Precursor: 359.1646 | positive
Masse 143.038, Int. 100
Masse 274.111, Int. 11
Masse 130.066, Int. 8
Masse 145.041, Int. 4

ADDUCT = [M+H]+
FORMULA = C19H23ClN4O
SMILES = Cc1c(Cl)c(CN2Cc3ccccc3CC2C(=O)NC2CC2)nn1C
INSTRUMENT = Bruker timsTOF Pro 2
COLLISION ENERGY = 40 eV
